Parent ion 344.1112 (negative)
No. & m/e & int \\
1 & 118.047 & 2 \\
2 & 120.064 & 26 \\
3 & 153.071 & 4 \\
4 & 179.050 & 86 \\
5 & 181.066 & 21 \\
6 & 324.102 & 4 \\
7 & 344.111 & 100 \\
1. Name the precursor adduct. [M-H]-
2. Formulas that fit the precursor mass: C12H24ClNO8 (-1.6 ppm), C19H17F2NO3 (+2.4 ppm), C12H28NO4PS2 (-3.7 ppm), C14H20FN3O4S (+7.6 ppm); 67 CHNOPSFCl formulas within 10 ppm
3. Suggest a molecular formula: C19H17F2NO3
4. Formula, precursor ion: C19H16F2NO3-
5. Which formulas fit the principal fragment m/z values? 324.102 C19H15FNO3-; 181.066 C13H9O-; 179.050 C13H7O-; 153.071 C12H9-; 120.064 C5H8F2N-
6. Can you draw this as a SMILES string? O=C(O)c1ccccc1-c1ccccc1C(=O)N1CCCC(F)(F)C1
7. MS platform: Bruker timsTOF Pro 2
8. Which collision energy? 20/40/60 eV combined
9. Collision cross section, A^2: 175.3
